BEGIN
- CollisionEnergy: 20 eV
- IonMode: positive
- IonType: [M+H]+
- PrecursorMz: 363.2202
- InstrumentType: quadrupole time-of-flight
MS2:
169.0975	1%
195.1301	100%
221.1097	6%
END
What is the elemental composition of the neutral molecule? C19H27FN4O2
Structure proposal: CC(=O)N1CCC(NC(=O)N2CCN(c3ccccc3F)CC2C)CC1
